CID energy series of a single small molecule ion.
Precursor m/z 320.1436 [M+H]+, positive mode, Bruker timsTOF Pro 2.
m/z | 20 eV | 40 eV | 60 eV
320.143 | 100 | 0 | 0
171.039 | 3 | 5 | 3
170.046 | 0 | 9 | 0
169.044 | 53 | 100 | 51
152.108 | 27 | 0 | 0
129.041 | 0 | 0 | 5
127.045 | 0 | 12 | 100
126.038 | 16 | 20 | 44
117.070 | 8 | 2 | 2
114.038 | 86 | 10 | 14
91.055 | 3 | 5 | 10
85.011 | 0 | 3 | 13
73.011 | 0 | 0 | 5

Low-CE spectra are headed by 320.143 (C16H22N3O2S+); high-CE spectra are headed by 127.045 (C6H9NS+).
FRAGMENTS	169.044 C7H9N2OS+, 152.108 C9H14NO+, 127.045 C6H9NS+, 126.038 C6H8NS+, 114.038 C5H8NS+
FORMULA	C16H21N3O2S
SMILES	C(CO)(Cc1ccccc1)NC(=O)NCc1sc(C)nc1C
